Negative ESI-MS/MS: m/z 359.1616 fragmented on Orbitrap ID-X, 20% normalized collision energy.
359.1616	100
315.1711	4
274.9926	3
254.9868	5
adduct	[M-H]-
formula	C19H24N2O5
fragments	315.1711 C18H23N2O3-
smiles	O=C(O)C1CCN(C(=O)c2ccc(NC(=O)C3CCCOC3)cc2)CC1
